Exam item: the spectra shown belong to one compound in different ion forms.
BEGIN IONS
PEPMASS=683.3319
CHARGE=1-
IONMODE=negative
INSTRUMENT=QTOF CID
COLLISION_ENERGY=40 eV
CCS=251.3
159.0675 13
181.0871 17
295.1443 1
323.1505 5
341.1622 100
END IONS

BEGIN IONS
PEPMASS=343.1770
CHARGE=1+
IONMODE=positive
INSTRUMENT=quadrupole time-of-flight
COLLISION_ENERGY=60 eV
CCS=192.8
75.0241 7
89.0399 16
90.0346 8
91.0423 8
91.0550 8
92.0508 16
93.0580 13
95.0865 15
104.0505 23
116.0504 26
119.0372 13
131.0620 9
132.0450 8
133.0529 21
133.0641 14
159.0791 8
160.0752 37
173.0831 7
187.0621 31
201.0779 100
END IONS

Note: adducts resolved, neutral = 342.1696 from 683.3319 as [2M-H]-; 342.1697 from 343.1770 as [M+H]+.
Q: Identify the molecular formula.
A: C18H22N4O3
Q: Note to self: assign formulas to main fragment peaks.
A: from the [2M-H]- precursor, 341.1622 C18H21N4O3-, 181.0871 C10H13O3-, 159.0675 C8H7N4-
Q: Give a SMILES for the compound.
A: O=C(CC1(C(=O)O)CCCCCC1)Nc1cccc(-n2ccnn2)c1
